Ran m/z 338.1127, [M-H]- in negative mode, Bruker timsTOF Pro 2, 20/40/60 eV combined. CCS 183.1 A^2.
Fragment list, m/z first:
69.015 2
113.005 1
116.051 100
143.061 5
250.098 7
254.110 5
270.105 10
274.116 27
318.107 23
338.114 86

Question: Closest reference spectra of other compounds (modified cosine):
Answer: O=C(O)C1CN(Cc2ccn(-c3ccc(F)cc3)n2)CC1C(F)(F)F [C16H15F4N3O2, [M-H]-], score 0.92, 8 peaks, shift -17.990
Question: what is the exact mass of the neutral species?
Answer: 339.1195
Question: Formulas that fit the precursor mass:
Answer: C16H16F3N3O2 (+1.5 ppm), C15H21ClF3NO2 (-3.9 ppm), C18H17N3O4 (-5.7 ppm), C22H14FN3 (+8.3 ppm), C11H14F5N7 (-9.2 ppm); 64 CHNOPSFCl formulas within 10 ppm
Question: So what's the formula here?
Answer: C16H16F3N3O2
Question: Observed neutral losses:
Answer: FH (hydrogen fluoride) to 318.107
Question: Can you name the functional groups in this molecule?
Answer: carboxylic acid; tertiary amine; benzene ring; pyrrolidine; pyrazole; trifluoromethyl
Question: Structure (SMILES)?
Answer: O=C(O)C1CN(Cc2ccn(-c3ccccc3)n2)CC1C(F)(F)F
